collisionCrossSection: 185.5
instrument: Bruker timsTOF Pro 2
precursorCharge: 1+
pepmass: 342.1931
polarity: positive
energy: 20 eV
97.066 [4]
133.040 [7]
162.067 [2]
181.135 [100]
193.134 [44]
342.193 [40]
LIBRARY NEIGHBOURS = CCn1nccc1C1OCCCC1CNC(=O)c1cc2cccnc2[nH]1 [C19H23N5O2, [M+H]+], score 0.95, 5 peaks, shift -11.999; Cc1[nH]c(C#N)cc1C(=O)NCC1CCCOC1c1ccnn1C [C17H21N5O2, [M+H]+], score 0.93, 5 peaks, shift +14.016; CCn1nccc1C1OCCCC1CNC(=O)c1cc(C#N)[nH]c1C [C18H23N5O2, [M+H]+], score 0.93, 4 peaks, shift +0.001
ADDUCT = [M+H]+
FORMULA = C18H23N5O2
FRAGMENTS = 193.134 C11H17N2O+, 181.135 C10H17N2O+, 133.040 C7H5N2O+, 97.066 C6H9O+
SMILES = CCn1nccc1C1OCCCC1CNC(=O)c1ccc(C#N)n1C
NAME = 5-cyano-N-{[(2R,3S)-2-(1-ethyl-1H-pyrazol-5-yl)oxan-3-yl]methyl}-1-methyl-1H-pyrrole-2-carboxamide
